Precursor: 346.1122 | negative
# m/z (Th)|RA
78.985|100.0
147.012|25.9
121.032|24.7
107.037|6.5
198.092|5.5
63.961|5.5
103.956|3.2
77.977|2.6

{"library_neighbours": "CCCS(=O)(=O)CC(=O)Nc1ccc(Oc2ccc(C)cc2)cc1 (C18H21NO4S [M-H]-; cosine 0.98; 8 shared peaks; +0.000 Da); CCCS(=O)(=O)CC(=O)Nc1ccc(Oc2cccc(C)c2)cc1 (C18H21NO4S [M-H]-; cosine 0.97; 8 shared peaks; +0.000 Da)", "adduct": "[M-H]-", "formula": "C18H21NO4S", "precursor_ion": "C18H20NO4S-", "fragments": "198.092 C13H12NO-, 147.012 C5H7O3S-, 121.032 C4H9O2S-, 78.985 CH3O2S-, 63.961 O2S-", "groups": "amide, sulfone, benzene ring", "smiles": "Cc1cccc(Oc2ccc(NC(=O)CS(=O)(=O)C(C)C)cc2)c1", "instrument": "Bruker timsTOF Pro 2", "collision_energy": "40 eV", "ccs": "208.4"}
